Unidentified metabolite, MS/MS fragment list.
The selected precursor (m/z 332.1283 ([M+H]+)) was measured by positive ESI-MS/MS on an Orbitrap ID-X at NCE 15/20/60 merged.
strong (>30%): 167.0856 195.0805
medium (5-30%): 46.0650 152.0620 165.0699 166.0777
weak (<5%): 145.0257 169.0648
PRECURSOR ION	C21H18NO3+
FRAGMENTS	195.0805 C14H11O+; 167.0856 C13H11+; 166.0777 C13H10+; 165.0699 C13H9+; 152.0620 C12H8+
FORMULA	C21H17NO3
RDBE	14
CLASS	Benzene and substituted derivatives / Benzoic acids and derivatives
SMILES	CC(=CC(=O)Nc1ccccc1C(=O)O)c1ccc2ccccc2c1
